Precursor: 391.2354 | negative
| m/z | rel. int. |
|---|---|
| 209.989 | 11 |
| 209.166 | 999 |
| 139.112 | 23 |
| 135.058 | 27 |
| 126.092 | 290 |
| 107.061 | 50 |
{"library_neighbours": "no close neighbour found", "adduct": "[M+HCOO]-", "candidate_formulas": "C19H30N4O2 (+0.9 ppm), C9H28F2N10O2 (+2.1 ppm), C19H35FO2S (+8.7 ppm); 16 CHNOPSFCl formulas within 10 ppm", "formula": "C19H30N4O2", "fragments": "209.166 C12H21N2O-; 126.092 C7H12NO-; 107.061 C6H7N2-", "smiles": "Cc1n[nH]c(C)c1CC(=O)N1CCC(NC(=O)C2CCCCC2)CC1", "instrument": "Bruker timsTOF Pro 2", "collision_energy": "60 eV", "ccs": "195.5"}
